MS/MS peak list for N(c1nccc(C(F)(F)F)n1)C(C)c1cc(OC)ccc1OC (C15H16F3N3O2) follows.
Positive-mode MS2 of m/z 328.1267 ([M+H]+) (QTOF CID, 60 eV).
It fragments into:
strong (>30%): 77.0388 79.0545 103.0545 135.0445 150.0679
medium (5-30%): 91.0545 94.0402 105.0701 107.0493 120.0572 144.0372 169.0449
